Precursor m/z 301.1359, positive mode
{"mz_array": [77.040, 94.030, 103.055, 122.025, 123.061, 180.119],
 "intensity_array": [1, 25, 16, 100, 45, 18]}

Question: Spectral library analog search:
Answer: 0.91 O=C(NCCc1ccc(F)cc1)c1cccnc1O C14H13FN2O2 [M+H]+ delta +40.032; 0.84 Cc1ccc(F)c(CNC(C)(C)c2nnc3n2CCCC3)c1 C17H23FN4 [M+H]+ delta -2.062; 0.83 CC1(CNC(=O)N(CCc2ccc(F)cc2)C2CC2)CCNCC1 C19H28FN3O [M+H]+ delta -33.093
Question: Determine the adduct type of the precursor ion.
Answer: [M+H]+
Question: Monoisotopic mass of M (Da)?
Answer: 300.1274
Question: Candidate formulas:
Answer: C17H17FN2O2 (+4.1 ppm), C9H22ClFN6S (-4.3 ppm), C14H21FN2O2S (-7.2 ppm), C12H26ClO4P (+9.7 ppm); 38 CHNOPSFCl formulas within 10 ppm
Question: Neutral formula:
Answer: C17H17FN2O2
Question: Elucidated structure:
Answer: O=C(c1cccnc1O)N(CCc1cccc(F)c1)C1CC1
Question: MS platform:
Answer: Bruker timsTOF Pro 2
Question: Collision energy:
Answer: 40 eV
Question: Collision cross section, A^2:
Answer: 243.4
